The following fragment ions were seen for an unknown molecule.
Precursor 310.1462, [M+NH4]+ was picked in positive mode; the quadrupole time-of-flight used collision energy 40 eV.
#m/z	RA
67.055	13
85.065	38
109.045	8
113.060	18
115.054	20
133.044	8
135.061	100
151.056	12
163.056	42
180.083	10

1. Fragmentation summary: 180.083 C10H11FNO+, 163.056 C10H8FO+, 135.061 C9H8F+, 115.054 C9H7+, 109.045 C7H6F+
2. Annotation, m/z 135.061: C9H8F+
3. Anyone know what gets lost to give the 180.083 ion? C4H7FN4
4. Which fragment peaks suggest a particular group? 109.045 = fluorobenzyl
5. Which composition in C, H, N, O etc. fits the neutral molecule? C14H14F2N4O
6. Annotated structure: O=C(NCc1cc[nH]n1)N1CCc2c(F)ccc(F)c2C1
